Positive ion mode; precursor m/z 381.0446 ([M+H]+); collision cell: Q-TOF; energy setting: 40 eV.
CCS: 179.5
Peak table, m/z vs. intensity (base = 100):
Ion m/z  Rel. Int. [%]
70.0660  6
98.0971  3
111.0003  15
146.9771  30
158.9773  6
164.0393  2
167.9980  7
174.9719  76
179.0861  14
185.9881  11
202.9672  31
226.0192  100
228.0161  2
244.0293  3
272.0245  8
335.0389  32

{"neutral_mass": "380.0364", "precursor_ion": "C14H19Cl2N2O4S+", "fragments": "335.0389 C13H17Cl2N2O2S+; 226.0192 C11H10Cl2N+; 174.9719 C7H5Cl2O+", "neutral_losses": "CH2O2 (formic acid (or H2O + CO)) to 335.0389", "diagnostic_ions": "70.0660 = pyrrolinium (proline/pyrrolidine immonium)", "formula": "C14H18Cl2N2O4S", "rdbe": "6", "groups": "carboxylic acid; tertiary amine; sulfonamide; benzene ring; pyrrolidine; aryl chloride", "smiles": "C1C(S(=O)(=O)NCC)CCN1C(C(=O)O)c1cccc(Cl)c1Cl"}
